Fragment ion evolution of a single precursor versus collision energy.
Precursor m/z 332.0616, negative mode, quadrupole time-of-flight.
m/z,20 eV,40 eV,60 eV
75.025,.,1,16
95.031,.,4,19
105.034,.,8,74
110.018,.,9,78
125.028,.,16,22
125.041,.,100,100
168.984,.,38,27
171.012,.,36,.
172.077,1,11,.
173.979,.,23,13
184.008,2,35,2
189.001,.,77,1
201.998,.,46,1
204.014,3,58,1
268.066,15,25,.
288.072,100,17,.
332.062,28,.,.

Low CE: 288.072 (C12H15FNO4S-) most intense. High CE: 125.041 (C7H6FO-) most intense.
Question: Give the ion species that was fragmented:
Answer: [M-H]-
Question: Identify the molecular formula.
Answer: C13H16FNO6S
Question: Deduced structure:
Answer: COc1ccc(S(=O)(=O)N2CCC(OC)(C(=O)O)C2)c(F)c1
